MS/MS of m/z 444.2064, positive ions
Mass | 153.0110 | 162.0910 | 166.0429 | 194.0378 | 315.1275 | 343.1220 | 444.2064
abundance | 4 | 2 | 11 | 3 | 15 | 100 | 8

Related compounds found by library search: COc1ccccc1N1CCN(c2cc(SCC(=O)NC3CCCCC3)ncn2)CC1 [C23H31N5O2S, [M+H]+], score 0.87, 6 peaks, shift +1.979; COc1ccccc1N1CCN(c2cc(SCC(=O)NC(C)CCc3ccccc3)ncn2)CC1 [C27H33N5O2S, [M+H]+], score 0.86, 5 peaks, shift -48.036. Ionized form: [M+H]+. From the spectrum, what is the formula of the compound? C22H29N5O3S. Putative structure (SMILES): COc1cccc(N2CCN(c3cc(SCC(=O)NCC4CCCO4)ncn3)CC2)c1. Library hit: 2-({6-[4-(3-METHOXYPHENYL)PIPERAZIN-1-YL]PYRIMIDIN-4-YL}SULFANYL)-N-[(OXOLAN-2-YL)METHYL]ACETAMIDE. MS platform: Orbitrap ID-X, MSn scans merged into one pseudo-MS2. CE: merged NCE 20/30/40/60.
